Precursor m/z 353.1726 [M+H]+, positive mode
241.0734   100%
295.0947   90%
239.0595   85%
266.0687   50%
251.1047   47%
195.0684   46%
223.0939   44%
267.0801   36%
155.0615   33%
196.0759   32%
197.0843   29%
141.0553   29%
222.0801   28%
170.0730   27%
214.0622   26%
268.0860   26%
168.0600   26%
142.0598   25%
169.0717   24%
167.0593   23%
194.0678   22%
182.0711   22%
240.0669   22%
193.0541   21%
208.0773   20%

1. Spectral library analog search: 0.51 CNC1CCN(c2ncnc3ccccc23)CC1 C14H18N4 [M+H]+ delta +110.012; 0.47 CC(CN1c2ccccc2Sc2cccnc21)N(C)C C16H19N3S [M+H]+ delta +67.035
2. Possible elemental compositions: C15H29FN2O2S2 (-0.4 ppm), C18H20N6O2 (+1.6 ppm), C18H28N2OS2 (+2.9 ppm), C12H22F2N6O4 (-4.9 ppm); 59 CHNOPSFCl formulas within 10 ppm
3. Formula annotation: C18H20N6O2
4. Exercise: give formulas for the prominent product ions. 295.0947 C14H11N6O2+, 266.0687 C13H8N5O2+, 251.1047 C13H11N6+, 222.0801 C12H8N5+, 170.0730 C10H8N3+
5. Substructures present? carboxylic acid; pyridine; pyrazole; pyrimidine
6. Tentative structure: CC(C)n1ncc2c(C(=O)O)cc(C=Cc3cnc(N(C)C)nc3)nc21
7. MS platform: Bruker timsTOF Pro 2
8. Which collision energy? 60 eV
9. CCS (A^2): 199.6
